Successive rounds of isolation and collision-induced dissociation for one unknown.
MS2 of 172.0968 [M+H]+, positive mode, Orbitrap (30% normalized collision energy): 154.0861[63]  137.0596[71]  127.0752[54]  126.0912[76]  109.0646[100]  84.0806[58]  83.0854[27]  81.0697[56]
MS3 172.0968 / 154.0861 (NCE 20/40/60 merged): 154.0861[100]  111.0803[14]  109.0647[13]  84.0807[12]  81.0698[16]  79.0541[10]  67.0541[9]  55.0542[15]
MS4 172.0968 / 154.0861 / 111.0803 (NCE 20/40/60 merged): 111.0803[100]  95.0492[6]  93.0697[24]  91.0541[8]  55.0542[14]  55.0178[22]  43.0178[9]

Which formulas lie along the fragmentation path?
C8H14NO3+, minus H2O gives C8H12NO2+, minus CHNO gives C7H11O+
FORMULA	C8H13NO3
SMILES	CC1(CCC(=O)O)CCC(=O)N1
